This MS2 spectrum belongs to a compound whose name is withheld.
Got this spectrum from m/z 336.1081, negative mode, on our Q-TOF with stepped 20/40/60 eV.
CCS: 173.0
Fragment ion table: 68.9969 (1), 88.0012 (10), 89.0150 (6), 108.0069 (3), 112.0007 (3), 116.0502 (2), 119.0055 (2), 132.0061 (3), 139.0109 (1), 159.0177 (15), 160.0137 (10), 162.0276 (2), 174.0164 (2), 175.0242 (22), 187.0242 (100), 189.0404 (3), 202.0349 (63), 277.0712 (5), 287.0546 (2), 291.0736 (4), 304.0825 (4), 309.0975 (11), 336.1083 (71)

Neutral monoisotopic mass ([M-H]-): 336.1081 + 1.0073 = 337.1154 Da
Elemental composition C15H14F3N5O (+1.0 ppm, RDBE 10), picked from 61 formulas within 10 ppm.
Fragment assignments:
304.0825 C14H9F3N5-, loss of methanol (CH4O)
277.0712 C13H8F3N4-, loss of C2H5NO
202.0349 C6H3F3N5-, loss of C9H10O
189.0404 C6H4F3N4-, loss of C9H9NO
187.0242 C6H2F3N4-, loss of C9H11NO
Each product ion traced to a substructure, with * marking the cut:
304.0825 *Cc1ccccc1CNc1ccc2nnc(C(F)(F)F)n2n1
202.0349 *Nc1ccc2nnc(C(F)(F)F)n2n1
189.0404 *c1ccc2nnc(C(F)(F)F)n2n1
187.0242 *c1ccc2nnc(C(F)(F)F)n2n1
Assigned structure n1nc(C(F)(F)F)n2nc(NCc3ccccc3COC)ccc12; molecular formula C15H14F3N5O.
